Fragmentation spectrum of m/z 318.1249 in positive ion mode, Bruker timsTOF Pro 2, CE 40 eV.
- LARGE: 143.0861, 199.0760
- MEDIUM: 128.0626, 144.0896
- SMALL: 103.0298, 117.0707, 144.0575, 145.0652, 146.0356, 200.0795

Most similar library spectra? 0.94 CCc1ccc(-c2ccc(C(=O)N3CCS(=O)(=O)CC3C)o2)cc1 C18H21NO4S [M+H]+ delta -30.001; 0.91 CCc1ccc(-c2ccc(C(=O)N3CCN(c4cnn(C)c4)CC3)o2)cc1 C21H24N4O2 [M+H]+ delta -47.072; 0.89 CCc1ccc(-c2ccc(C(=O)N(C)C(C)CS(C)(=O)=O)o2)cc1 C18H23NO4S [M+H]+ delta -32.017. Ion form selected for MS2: [M+H]+. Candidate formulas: C9H22ClFN5O2P (-2.3 ppm), C19H15N3O2 (+3.8 ppm), C16H19N3O2S (-6.9 ppm); 51 CHNOPSFCl formulas within 10 ppm. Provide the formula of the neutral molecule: C19H15N3O2. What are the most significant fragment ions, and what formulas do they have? 199.0760 C13H11O2+; 143.0861 C11H11+; 128.0626 C10H8+. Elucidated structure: CCc1ccc(-c2ccc(C(=O)Nc3ccc(C#N)cn3)o2)cc1. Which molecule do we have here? N-(5-cyanopyridin-2-yl)-5-(4-ethylphenyl)furan-2-carboxamide.
